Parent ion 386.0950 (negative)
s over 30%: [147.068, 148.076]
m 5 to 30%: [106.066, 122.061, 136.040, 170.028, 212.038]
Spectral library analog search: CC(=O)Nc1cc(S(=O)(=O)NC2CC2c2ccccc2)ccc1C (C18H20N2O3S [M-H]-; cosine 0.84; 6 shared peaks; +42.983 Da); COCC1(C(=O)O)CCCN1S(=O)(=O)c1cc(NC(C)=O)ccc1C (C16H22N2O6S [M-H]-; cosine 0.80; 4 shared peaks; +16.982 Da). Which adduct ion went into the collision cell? [M+Cl]-. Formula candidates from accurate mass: C14H15F2N7O2 (+0.2 ppm), C16H21N3O4S (+0.9 ppm), C15H23ClFNO5 (+2.1 ppm), C13H19F2N3O6 (+4.0 ppm); 41 CHNOPSFCl formulas within 5 ppm. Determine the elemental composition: C16H21N3O4S. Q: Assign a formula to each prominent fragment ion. 170.028 C7H8NO2S-, 148.076 C9H10NO-, 122.061 C7H8NO-, 106.066 C7H8N-. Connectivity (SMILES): CC(=O)Nc1cc(S(=O)(=O)N2CCN(C3CC3)C(=O)C2)ccc1C. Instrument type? Orbitrap ID-X. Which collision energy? NCE 60.
